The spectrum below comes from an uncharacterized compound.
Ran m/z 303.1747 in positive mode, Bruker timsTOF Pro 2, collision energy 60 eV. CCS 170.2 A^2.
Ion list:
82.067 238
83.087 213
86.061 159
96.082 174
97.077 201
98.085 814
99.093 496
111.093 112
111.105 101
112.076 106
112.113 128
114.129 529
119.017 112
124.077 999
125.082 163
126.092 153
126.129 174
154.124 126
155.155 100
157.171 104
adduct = [M+H]+
formula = C14H26N2O3S
smiles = CC(C)CC1CN(C)CCN1C(=O)CC1CS(=O)(=O)C1
name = 3-{2-[4-methyl-2-(2-methylpropyl)piperazin-1-yl]-2-oxoethyl}-1lambda6-thietane-1,1-dione
